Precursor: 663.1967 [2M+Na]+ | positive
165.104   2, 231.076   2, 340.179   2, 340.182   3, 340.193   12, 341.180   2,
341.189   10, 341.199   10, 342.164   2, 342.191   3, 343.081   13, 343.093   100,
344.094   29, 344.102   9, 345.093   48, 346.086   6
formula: C15H17ClN4O2
fragments: 343.093 C15H17ClN4NaO2+
instrument: Bruker timsTOF Pro 2
collision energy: 60 eV
ccs: 253.4
